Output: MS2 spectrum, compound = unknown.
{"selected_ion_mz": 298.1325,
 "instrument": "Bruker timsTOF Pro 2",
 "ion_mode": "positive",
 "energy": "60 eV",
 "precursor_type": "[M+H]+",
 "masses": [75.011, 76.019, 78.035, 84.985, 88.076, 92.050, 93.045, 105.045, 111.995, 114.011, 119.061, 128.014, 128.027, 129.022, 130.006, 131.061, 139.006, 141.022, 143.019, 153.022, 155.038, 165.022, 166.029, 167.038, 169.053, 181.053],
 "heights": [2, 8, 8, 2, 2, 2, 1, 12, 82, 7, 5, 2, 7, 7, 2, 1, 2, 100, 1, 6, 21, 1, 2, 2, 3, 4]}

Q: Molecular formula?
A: C14H20ClN3O2
Q: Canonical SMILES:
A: CCOC(=O)CN1CCCN(c2ncccc2Cl)CC1
